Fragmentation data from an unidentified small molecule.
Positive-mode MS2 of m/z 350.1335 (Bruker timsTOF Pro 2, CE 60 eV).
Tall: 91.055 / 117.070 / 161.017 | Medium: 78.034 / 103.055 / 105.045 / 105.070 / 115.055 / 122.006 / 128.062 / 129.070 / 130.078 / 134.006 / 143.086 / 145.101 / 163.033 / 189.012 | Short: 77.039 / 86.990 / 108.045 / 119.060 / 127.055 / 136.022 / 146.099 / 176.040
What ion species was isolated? [M+H]+. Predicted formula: C20H19N3OS. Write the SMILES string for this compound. C1(c2ccccc2)CCN(C(=O)c2cnc(-c3ccccn3)s2)CC1.
